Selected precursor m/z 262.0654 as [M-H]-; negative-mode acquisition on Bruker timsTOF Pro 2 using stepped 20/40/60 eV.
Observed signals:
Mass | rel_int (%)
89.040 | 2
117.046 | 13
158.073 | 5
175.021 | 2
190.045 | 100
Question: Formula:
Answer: C12H13N3O2S
Question: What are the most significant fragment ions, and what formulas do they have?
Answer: 190.045 C9H8N3S-
Question: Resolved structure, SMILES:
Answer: CN(CCC(=O)O)c1nnc(-c2ccccc2)s1
